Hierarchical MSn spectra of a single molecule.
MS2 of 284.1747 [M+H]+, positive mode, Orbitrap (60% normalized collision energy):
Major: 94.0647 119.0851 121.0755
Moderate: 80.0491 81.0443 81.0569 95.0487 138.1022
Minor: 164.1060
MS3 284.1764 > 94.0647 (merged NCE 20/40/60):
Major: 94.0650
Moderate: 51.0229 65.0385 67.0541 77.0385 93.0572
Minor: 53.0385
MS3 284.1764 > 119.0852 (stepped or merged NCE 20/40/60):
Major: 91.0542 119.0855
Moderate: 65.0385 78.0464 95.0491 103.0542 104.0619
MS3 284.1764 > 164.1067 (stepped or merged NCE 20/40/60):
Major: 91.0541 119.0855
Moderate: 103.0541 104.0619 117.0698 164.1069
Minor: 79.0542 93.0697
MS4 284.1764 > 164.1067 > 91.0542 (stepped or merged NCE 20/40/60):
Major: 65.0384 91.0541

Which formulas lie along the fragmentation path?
C17H22N3O+ -(C11H14N2O)-> C6H8N+
C17H22N3O+ -(C8H11N3O)-> C9H11+
C17H22N3O+ -(C7H8N2)-> C10H14NO+ -(C3H7NO)-> C7H7+
FORMULA: C17H21N3O
SMILES: CCc1cccc(CC(=O)NC2CCc3[nH]ncc3C2)c1
